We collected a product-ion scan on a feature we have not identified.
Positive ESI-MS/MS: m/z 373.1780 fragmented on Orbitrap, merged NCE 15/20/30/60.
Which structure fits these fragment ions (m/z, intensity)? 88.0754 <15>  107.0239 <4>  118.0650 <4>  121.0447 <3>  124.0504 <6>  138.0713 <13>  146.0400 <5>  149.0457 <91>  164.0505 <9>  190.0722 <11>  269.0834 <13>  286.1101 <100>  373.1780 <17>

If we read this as [M+H]+, the neutral should be 373.1780 - 1.0073 = 372.1707 Da.
43 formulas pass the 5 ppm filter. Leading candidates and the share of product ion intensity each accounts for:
C18H21FN6O2 -0.7 ppm, 100%
C19H25N4O2P -2.1 ppm, 85%
C21H20N6O +2.3 ppm, 89%
C20H25ClN4O -2.6 ppm, 85%
C18H21FN6O2 explains m/z 138.0713 as C8H9FN+, a fragment for which C21H20N6O has no subformula.
The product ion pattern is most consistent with C18H21FN6O2 (mass error -0.7 ppm, RDBE 11).
Proposed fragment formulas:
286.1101 C14H13FN5O+, loss of morpholine (C4H9NO)
269.0834 C14H10FN4O+, loss of C4H12N2O
190.0722 C8H8N5O+, loss of C10H14FNO
164.0505 C9H7FNO+, loss of C9H15N5O
149.0457 C6H5N4O+, loss of C12H17FN2O
146.0400 C9H5FN+, loss of C9H17N5O2
138.0713 C8H9FN+, loss of C10H13N5O2
118.0650 C8H8N+, loss of C10H14FN5O2
88.0754 C4H10NO+, loss of C14H12FN5O
This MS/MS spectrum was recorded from Cn1ncc2c(=O)[nH]c(NCC(c3ccc(F)cc3)N3CCOCC3)nc21, which has the formula C18H21FN6O2.
Closely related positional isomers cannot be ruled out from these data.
